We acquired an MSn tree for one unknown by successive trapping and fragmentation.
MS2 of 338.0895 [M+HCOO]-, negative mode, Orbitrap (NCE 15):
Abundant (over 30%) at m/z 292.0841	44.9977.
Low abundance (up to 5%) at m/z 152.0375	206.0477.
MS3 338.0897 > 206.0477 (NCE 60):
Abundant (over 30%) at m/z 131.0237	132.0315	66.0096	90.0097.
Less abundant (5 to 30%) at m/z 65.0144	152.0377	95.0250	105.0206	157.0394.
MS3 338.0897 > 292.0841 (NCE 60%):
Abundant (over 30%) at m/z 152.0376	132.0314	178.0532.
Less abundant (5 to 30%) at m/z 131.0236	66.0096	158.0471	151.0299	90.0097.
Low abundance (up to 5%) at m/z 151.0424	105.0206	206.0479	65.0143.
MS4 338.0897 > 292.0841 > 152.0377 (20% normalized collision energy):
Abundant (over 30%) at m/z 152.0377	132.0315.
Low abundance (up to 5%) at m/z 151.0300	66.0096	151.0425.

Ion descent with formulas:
C13H13FN5O5- -(C2H9FO5)-> C11H4N5-
C13H13FN5O5- -(CH2O2)-> C12H11FN5O3- -(C7H8O3)-> C5H3FN5-
formula: C12H12FN5O3
name: Islatravir
smiles: C#CC1(CO)OC(n2cnc3c(N)nc(F)nc32)CC1O
